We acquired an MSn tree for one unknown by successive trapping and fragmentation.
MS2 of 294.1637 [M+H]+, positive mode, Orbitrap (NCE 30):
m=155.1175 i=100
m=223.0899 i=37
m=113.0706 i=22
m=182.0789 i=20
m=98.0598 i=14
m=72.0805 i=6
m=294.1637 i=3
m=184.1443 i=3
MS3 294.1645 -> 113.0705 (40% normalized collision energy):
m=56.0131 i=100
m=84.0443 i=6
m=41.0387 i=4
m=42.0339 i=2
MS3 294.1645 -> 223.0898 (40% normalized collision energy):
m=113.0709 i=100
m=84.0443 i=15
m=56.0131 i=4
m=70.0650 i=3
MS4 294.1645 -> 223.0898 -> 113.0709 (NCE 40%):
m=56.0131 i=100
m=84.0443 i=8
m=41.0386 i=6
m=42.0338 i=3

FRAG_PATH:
C15H24N3OS+ -(C10H15NS)-> C5H9N2O+
C15H24N3OS+ -(C4H9N)-> C11H15N2OS+ -(C6H6S)-> C5H9N2O+
Suggest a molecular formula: C15H23N3OS. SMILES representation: CC(CNC(=O)N1CCCC1)N1CCc2sccc2C1.
